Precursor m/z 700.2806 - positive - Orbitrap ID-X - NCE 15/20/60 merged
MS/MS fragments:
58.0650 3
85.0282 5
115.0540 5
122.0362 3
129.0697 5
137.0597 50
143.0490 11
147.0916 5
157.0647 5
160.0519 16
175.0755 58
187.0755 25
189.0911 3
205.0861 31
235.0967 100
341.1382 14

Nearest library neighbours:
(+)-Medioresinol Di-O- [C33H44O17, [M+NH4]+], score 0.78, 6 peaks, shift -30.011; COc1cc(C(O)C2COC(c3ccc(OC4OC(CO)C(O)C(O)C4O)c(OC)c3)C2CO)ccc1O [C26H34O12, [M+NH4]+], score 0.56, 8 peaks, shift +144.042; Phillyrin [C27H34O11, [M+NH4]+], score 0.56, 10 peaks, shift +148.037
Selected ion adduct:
[M+NH4]+
Neutral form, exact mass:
682.2473
Give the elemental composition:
C32H42O16
What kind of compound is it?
Lignans, neolignans and related compounds / Lignan glycosides
Biosynthetic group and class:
Shikimates and Phenylpropanoids / Lignans / Furofuranoid lignans
Which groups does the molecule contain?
alcohol; methoxy; glycoside; benzene ring
Compound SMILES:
COc1cc(C2OCC3C(c4ccc(OC5OC(CO)C(O)C(O)C5O)c(OC)c4)OCC23)ccc1OC1OC(CO)C(O)C(O)C1O
Name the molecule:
Pinoresinol diglucoside
